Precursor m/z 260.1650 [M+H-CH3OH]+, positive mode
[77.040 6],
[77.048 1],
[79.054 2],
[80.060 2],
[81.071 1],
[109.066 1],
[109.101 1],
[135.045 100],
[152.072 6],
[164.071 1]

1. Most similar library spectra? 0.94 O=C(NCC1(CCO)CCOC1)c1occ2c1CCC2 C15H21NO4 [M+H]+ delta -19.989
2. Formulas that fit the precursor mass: C17H25NO3 (+1.7 ppm), C14H26FNO4 (-2.2 ppm), C12H26ClN5O (+4.6 ppm); 9 CHNOPSFCl formulas within 10 ppm
3. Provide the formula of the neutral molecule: C17H25NO3
4. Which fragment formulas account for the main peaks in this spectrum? 152.072 C8H10NO2+, 135.045 C8H7O2+, 77.040 C6H5+
5. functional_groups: amide, methoxy, furan
6. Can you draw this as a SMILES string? COC1CCC(C)(CNC(=O)c2occ3c2CCC3)CC1
7. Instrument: Bruker timsTOF Pro 2
8. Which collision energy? 40 eV
9. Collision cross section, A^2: 174.9
